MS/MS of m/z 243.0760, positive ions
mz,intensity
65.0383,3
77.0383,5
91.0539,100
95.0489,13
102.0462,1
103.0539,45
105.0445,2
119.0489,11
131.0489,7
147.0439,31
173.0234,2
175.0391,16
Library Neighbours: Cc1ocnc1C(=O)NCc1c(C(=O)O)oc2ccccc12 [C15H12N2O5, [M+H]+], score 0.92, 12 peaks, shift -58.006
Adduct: [M+H]+
Candidate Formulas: C10H14ClF3O (+0.8 ppm), C11H12F2N2S (-0.8 ppm), C13H10N2O3 (-1.7 ppm), C5H12ClFN6O2 (-2.9 ppm), C8H19ClN2S2 (+3.7 ppm); 9 CHNOPSFCl formulas within 5 ppm
Formula: C13H10N2O3
Fragments: 147.0439 C9H7O2+; 103.0539 C8H7+; 91.0539 C7H7+
Diagnostic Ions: 77.0383 = phenyl
Name: 3-(1H-pyrazol-1-ylmethyl)-1-benzofuran-2-carboxylic acid
Smiles: O=C(O)c1oc2ccccc2c1Cn1cccn1
Instrument: Orbitrap ID-X
Collision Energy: NCE 60%
